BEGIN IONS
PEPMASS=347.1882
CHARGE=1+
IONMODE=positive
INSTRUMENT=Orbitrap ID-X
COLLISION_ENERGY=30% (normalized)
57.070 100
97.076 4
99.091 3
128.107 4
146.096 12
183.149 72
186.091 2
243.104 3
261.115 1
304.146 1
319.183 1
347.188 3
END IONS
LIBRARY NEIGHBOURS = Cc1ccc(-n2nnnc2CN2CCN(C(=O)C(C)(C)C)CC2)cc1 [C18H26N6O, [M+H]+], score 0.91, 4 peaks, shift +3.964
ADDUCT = [M+H]+
NEUTRAL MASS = 346.1805
CANDIDATE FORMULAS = C18H23FN4O2 (+1.2 ppm), C17H30O5S (-1.4 ppm), C13H26F4N4S (-1.5 ppm), C14H28F2O7 (+1.8 ppm), C13H24ClFN8 (+3.7 ppm); 20 CHNOPSFCl formulas within 5 ppm
FORMULA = C18H23FN4O2
FRAGMENTS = 183.149 C10H19N2O+; 128.107 C7H14NO+; 99.091 C5H11N2+; 97.076 C5H9N2+; 57.070 C4H9+
SMILES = c1(F)ccc(-c2nc(CN3CCN(C(=O)C(C)(C)C)CC3)no2)cc1
